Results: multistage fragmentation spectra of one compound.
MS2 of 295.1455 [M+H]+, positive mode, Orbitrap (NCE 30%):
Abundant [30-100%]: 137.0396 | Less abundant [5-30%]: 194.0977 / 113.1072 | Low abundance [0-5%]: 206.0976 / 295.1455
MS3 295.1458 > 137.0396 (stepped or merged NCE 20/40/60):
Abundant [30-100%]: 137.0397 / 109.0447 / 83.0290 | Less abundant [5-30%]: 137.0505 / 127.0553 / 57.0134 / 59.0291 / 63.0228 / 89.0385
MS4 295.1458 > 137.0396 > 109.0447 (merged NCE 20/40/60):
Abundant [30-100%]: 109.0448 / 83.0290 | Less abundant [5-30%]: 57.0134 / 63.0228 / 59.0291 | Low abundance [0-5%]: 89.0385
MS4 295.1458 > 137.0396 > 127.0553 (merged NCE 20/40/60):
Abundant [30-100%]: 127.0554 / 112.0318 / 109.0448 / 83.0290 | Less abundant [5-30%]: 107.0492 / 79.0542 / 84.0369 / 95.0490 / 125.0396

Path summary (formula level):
C15H20FN2O3+ -(C7H14N2O2)-> C8H6FO+ -(CO)-> C7H6F+
Which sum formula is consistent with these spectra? C15H19FN2O3. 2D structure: C(=O)(O)CN1CCCN(C(=O)c2ccc(F)c(C)c2)CC1.
